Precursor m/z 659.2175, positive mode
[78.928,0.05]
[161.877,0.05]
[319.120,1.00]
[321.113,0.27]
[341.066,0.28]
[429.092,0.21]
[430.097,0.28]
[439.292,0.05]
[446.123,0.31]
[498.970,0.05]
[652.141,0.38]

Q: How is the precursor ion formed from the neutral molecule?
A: [2M+Na]+
Q: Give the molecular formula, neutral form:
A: C17H19ClN2O2
Q: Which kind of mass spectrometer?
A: Bruker timsTOF Pro 2
Q: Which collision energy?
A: 20 eV
Q: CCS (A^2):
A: 232.5
